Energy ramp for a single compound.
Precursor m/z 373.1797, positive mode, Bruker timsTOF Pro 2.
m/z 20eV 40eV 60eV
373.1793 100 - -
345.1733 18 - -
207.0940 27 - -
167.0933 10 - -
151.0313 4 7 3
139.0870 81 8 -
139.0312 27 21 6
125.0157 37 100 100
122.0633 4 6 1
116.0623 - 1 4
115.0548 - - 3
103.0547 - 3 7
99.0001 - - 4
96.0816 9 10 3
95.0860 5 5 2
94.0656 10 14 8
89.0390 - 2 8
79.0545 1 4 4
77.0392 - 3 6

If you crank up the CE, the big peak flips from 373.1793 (C20H26ClN4O+) to 125.0157 (C7H6Cl+).
- Precursor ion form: [M+H]+
- Which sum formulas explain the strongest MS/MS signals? 207.0940 C13H16Cl+; 167.0933 C7H11N4O+; 139.0312 C8H8Cl+; 125.0157 C7H6Cl+
- Provide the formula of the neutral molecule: C20H25ClN4O
- Report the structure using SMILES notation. O=C(NC(c1cccc(Cl)c1)C1CCCCC1)C1CCc2[nH]nnc2C1
